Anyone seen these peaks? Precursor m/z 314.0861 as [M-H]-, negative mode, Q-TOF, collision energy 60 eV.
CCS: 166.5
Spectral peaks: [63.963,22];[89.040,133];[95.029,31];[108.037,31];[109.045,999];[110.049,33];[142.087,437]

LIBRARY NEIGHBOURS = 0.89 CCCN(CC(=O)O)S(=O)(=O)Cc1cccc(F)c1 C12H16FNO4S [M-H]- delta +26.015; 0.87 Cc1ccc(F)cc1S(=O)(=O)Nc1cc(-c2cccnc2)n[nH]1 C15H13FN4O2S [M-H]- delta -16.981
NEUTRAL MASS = 315.0941
FORMULA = C14H18FNO4S
PRECURSOR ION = C14H17FNO4S-
FRAGMENTS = 142.087 C7H12NO2-, 109.045 C7H6F-, 108.037 C7H5F-, 95.029 C6H4F-, 89.040 C7H5-
SMILES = CC1CCCN(S(=O)(=O)Cc2cccc(F)c2)C1C(=O)O
